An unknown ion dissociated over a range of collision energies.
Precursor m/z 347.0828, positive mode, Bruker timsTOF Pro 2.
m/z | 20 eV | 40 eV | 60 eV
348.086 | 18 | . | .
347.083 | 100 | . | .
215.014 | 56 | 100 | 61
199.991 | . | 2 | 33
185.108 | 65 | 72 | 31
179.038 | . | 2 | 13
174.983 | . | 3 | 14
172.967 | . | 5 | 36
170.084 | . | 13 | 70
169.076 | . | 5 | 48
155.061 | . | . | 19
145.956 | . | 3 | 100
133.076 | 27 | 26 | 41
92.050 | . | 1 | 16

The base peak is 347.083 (C17H17Cl2N4+) when the collision energy is low and 145.956 (C5H2Cl2N+) when it is high.
{"adduct": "[M+H]+", "fragments": "215.014 C9H9Cl2N2+; 199.991 C8H6Cl2N2+; 185.108 C12H13N2+; 179.038 C9H8ClN2+; 174.983 C6H5Cl2N2+; 172.967 C6H3Cl2N2+; 170.084 C11H10N2+; 169.076 C11H9N2+", "formula": "C17H16Cl2N4", "smiles": "Cn1c(C2CCCN2c2ncc(Cl)cc2Cl)nc2ccccc21"}
